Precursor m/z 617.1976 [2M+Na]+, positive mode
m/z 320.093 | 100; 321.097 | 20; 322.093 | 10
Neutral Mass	297.1035
Formula	C14H19NO4S
Rdbe	6
Instrument	Bruker timsTOF Pro 2
Collision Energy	40 eV
Ccs	233.0
